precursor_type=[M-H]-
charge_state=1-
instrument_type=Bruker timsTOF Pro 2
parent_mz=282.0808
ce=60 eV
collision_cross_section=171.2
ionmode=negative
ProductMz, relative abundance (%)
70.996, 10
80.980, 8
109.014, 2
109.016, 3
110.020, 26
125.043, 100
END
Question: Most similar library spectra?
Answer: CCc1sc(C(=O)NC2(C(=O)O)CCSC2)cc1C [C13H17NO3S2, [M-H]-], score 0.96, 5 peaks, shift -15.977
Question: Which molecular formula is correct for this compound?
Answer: C13H17NO4S
Question: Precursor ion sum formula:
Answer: C13H16NO4S-
Question: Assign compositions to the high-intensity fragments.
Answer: 125.043 C7H9S-, 110.020 C6H6S-, 109.016 C5H3NO2-
Question: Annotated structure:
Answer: CCc1sc(C(=O)N2CCOCC2C(=O)O)cc1C
Question: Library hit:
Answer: 4-(5-ethyl-4-methylthiophene-2-carbonyl)morpholine-3-carboxylic acid
